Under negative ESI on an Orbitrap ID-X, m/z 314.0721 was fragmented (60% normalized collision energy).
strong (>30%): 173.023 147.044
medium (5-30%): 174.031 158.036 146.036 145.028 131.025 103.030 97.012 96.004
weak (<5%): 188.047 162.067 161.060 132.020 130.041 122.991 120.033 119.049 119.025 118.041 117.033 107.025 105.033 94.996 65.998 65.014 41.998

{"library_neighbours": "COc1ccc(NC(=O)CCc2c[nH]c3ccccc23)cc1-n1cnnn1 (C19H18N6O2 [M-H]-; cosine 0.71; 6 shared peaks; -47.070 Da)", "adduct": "[M-H]-", "formula": "C14H13N5O2S", "smiles": "c1(OC)cc(NC(=O)Cc2cccs2)cc(-n2cnnn2)c1"}
